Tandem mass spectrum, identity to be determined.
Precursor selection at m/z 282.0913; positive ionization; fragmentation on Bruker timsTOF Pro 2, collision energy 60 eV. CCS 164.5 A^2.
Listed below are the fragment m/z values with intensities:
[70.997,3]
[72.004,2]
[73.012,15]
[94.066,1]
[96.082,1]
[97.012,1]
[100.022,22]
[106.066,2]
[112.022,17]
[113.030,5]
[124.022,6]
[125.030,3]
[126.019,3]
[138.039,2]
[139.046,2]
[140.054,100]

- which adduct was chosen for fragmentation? [M+H]+
- Molecular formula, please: C12H15N3O3S
- Annotated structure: COc1cc(C(=O)NC(C)(C)c2nc(C)cs2)on1
